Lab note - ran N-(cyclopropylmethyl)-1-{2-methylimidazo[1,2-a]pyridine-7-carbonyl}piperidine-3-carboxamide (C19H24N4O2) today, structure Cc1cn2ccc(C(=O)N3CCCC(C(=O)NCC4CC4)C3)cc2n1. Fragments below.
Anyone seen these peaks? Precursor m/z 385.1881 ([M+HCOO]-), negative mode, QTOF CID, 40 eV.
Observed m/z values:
BEGIN PEAKS
> 82.066 / 5%
> 110.061 / 5%
> 131.061 / 100%
> 240.116 / 5%
> 242.128 / 46%
> 269.119 / 13%
> 339.185 / 18%
END PEAKS
Ion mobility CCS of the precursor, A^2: 196.2
